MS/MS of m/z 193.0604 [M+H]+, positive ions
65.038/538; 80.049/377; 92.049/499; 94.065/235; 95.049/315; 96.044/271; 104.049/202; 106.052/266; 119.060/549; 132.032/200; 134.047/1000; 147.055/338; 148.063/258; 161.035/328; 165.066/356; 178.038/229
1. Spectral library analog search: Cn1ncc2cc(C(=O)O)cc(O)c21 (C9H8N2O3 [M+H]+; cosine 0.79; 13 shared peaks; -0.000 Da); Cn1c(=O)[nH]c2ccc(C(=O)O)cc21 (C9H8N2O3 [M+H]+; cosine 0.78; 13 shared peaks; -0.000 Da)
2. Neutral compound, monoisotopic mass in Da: 192.0535
3. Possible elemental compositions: C7H10F2N2S (-0.8 ppm), C9H8N2O3 (-1.9 ppm)
4. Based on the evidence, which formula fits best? C9H8N2O3
5. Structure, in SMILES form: Cn1ncc2c(O)cc(C(=O)O)cc21
6. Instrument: Orbitrap ID-X
7. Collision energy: 60% (normalized)
